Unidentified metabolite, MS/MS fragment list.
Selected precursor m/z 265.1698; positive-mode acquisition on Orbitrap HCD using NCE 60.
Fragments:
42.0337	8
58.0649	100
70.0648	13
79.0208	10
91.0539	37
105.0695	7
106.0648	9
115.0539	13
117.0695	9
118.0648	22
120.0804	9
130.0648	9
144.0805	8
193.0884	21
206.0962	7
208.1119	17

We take [M+H]+, so the intact neutral weighs 265.1698 - 1.0073 = 264.1625 Da.
Entry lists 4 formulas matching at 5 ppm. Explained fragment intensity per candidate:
C18H20N2 -0.5 ppm, 97%
C8H18F2N8 +1.0 ppm, 68%
C10H24N4O2S +2.0 ppm, 44%
C15H21FN2O -4.8 ppm, 82%
Consensus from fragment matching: C18H20N2 (-0.5 ppm error, RDBE 10).
Proposed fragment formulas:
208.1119 C15H14N+, loss of C3H7N
193.0884 C14H11N+, loss of C4H10N
118.0648 C8H8N+, loss of C10H13N
91.0539 C7H7+, loss of C11H14N2; benzyl/tropylium
58.0649 C3H8N+, loss of C15H13N
Fragment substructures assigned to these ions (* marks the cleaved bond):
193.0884 *C1c2ccccc2Cc2ccccc2N1*
State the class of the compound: Dibenzazepines
Final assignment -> mianserin, C18H20N2, CN1CCN2c3ccccc3Cc3ccccc3C2C1
